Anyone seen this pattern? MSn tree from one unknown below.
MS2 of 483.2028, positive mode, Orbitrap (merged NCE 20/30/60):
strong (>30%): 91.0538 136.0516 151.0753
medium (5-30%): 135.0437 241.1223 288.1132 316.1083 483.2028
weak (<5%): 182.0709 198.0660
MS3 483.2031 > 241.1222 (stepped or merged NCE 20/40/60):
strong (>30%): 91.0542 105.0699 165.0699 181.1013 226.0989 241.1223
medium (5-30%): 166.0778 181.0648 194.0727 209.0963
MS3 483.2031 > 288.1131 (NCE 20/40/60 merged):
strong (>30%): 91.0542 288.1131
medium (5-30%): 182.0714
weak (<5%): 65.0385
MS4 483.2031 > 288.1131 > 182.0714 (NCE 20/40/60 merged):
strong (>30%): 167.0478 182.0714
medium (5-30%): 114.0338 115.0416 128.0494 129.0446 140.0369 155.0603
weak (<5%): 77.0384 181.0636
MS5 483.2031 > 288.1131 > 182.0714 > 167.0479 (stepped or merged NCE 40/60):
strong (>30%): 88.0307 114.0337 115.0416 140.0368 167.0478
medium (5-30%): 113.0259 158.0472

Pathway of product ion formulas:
C28H27N4O4+ -(C10H13NO3)-> C18H14N3O+ -(C7H6O)-> C11H8N3+ -(CH3)-> C10H5N3+
Question: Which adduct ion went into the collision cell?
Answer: [M+H]+
Question: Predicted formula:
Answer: C28H26N4O4
Question: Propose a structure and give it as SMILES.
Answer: COc1cccc(CNC(=O)Cn2c3ccccc3c3ncn(Cc4ccccc4)c(=O)c32)c1OC
